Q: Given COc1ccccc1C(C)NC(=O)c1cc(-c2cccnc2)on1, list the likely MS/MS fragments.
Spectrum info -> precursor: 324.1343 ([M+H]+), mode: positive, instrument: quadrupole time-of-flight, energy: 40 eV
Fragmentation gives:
strong (>30%): 147.0557 [C8H7N2O+]
medium (5-30%): 79.0421 [C5H5N+] 105.0707 [C8H9+] 119.0610 [C7H7N2+] 129.0452 [C8H5N2+] 135.0810 [C9H11O+]
weak (<5%): 92.0499 102.0340 105.0452 106.0292
Collision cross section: 191.8
